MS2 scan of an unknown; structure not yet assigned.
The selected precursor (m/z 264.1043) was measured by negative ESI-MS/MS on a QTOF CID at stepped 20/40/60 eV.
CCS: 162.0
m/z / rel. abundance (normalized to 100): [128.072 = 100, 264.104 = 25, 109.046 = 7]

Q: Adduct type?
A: [M-H]-
Q: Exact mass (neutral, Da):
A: 265.1114
Q: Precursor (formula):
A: C14H15FNO3-
Q: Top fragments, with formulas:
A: 128.072 C6H10NO2-; 109.046 C7H6F-
Q: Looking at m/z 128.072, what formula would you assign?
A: C6H10NO2-
Q: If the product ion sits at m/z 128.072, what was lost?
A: C8H5FO
Q: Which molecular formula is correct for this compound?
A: C14H16FNO3
Q: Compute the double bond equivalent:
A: 7
Q: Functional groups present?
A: carboxylic acid, amide, benzene ring, aryl fluoride
Q: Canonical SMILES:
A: O=C(Cc1ccccc1F)NC1CCC(C(=O)O)C1
Q: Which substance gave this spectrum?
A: 3-[2-(2-fluorophenyl)acetamido]cyclopentane-1-carboxylic acid
